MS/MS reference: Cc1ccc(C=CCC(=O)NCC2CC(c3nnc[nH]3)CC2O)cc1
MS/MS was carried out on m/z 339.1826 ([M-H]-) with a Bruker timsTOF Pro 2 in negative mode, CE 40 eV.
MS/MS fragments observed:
1) 128.0707,100
2) 95.0256,14
3) 182.0928,10
4) 146.0713,4
5) 294.1130,2
CCS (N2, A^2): 189.5
